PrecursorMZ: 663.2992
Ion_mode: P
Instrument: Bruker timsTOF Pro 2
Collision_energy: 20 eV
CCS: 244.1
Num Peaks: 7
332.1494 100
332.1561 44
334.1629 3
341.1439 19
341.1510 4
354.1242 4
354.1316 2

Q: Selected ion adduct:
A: [2M+H]+
Q: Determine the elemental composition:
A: C16H18FN5O2
Q: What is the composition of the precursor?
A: C32H37F2N10O4+
